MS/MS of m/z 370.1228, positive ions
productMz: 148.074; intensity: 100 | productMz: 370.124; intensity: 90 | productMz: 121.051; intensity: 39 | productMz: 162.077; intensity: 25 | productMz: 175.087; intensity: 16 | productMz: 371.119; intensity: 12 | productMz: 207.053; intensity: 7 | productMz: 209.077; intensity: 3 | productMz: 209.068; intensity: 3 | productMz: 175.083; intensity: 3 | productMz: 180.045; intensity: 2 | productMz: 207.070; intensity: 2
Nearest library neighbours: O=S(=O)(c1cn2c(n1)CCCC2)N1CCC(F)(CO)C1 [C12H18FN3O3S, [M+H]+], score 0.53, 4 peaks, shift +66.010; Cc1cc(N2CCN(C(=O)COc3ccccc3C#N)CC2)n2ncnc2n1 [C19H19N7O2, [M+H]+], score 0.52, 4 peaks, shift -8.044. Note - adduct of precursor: [M+Na]+. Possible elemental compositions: C14H25N3O3S2 (-0.4 ppm), C13H27ClFNO4S (+0.7 ppm), C16H20F3NO4 (-2.5 ppm), C25H17NO (+7.4 ppm); 66 CHNOPSFCl formulas within 10 ppm. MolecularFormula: C14H25N3O3S2. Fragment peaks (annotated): 209.077 C7H17N2OS2+, 162.077 C7H11N2NaO+, 148.074 C7H11NNaO+, 121.051 C5H8NNaO+. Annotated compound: 2-methyl-1-{[4-(pyrrolidine-1-carbonyl)-1,3-thiazolidin-3-yl]sulfonyl}piperidine. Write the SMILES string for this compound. CC1CCCCN1S(=O)(=O)N1CSCC1C(=O)N1CCCC1. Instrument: Bruker timsTOF Pro 2. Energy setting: 40 eV. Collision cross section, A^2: 184.2.
